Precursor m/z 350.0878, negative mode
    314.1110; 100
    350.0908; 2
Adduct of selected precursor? [M+Cl]-
Formulas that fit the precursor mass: C17H15F2N3O (+0.3 ppm), C12H13N9O2 (-2.6 ppm), C10H22ClN3O6 (-4.2 ppm), C13H22N3O2PS (+4.3 ppm); 22 CHNOPSFCl formulas within 5 ppm
Empirical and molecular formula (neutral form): C17H15F2N3O
What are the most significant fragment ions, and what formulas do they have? 314.1110 C17H14F2N3O-
Precursor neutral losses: ClH (hydrogen chloride) to 314.1110
Compound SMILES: Cc1cc(C(F)F)nn1CC(=O)Nc1cccc2ccccc12
Instrument: Orbitrap ID-X
Energy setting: 15% (normalized)
